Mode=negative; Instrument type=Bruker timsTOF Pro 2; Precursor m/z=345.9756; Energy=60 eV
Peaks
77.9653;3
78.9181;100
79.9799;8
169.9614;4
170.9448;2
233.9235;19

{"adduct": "[M-H]-", "formula": "C12H14BrNO4S", "smiles": "O=C(O)C1(CNS(=O)(=O)c2ccc(Br)cc2)CCC1"}
